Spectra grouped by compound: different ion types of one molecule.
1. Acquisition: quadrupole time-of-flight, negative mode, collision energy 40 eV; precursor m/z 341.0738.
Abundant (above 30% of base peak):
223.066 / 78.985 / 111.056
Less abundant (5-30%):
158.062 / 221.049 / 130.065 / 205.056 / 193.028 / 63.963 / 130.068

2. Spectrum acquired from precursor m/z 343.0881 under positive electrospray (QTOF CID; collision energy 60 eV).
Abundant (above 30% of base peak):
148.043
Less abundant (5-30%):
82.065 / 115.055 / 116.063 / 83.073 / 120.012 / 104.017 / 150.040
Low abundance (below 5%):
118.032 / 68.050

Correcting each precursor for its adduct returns 342.0811 from 341.0738 as [M-H]-, 342.0808 from 343.0881 as [M+H]+.
Q: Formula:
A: C15H19ClN2O3S
Q: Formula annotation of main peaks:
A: from the [M-H]- precursor, 223.066 C11H12ClN2O-, 221.049 C11H10ClN2O-, 158.062 C10H8NO-, 111.056 C5H7N2O-, 78.985 CH3O2S-
Q: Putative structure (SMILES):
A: O=C(CN1CCS(=O)(=O)CC1)NC1(c2cccc(Cl)c2)CC1
